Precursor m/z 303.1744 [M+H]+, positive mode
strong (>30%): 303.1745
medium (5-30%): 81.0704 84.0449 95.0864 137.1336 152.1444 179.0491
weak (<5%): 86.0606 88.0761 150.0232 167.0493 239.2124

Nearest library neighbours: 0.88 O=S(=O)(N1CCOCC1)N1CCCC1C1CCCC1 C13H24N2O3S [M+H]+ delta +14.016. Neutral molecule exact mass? 302.1664. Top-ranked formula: C14H26N2O3S. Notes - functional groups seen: sulfonamide, morpholine, pyrrolidine. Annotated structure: O=S(=O)(N1CCOCC1)N1CCCC1C1CCCCC1. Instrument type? Bruker timsTOF Pro 2. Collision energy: 20 eV. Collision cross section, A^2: 166.6.
